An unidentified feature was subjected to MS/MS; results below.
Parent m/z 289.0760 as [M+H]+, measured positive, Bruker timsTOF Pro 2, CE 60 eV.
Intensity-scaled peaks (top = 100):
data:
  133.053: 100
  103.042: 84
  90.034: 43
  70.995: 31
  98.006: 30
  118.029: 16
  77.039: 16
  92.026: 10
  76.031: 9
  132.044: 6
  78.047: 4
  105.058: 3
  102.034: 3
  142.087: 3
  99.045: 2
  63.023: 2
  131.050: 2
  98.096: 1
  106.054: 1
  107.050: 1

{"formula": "C13H12N4O2S", "smiles": "c1cc(OC)ccc1-c1nnc(NCc2cscn2)o1"}
